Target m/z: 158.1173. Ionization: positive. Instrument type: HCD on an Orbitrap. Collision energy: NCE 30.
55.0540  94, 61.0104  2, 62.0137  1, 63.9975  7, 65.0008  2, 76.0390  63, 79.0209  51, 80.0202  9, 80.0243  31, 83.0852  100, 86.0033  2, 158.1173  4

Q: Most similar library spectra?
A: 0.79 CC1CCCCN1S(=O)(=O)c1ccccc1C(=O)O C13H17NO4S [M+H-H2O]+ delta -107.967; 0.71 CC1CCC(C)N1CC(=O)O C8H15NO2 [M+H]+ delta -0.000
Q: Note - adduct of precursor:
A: [M+H]+
Q: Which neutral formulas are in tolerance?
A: C8H15NO2 (-1.6 ppm)
Q: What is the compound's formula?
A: C8H15NO2
Q: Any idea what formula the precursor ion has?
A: C8H16NO2+
Q: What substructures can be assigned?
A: carboxylic acid; secondary amine
Q: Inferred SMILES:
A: O=C(O)CNC1CCCCC1
Q: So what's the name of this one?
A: N-cyclohexylglycine
